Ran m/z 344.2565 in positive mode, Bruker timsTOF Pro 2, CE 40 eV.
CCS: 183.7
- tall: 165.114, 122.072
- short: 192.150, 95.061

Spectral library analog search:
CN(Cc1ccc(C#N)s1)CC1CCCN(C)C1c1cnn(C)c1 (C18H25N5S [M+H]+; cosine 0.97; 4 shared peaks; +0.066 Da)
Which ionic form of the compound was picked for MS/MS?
[M+H]+
Formula:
C18H29N7
Precursor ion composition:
C18H30N7+
Elucidated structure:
C(C1CCCN(C)C1c1cnn(C)c1)N(C)Cc1nc(C2CC2)n[nH]1
